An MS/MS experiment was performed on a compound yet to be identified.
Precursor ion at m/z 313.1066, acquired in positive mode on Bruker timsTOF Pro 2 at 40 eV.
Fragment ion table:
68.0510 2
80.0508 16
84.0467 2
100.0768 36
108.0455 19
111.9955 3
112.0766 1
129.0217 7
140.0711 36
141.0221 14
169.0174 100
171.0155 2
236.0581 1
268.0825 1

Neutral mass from [M+H]+: 313.1066 - 1.0073 = 312.0993 Da.
Taking C13H17ClN4O3 from the 56 candidates at 10 ppm (+1.3 ppm error, RDBE 7).
Formulas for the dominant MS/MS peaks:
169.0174 C7H6ClN2O+, loss of C6H12N2O2
140.0711 C7H10NO2+, loss of C6H8ClN3O
108.0455 C6H6NO+, loss of C7H12ClN3O2
100.0768 C5H10NO+, loss of C8H8ClN3O2
80.0508 C5H6N+, loss of C8H12ClN3O3
Assigned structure COC1CC(C(N)=O)N(CC(=O)Nc2ccc(Cl)cn2)C1; molecular formula C13H17ClN4O3.
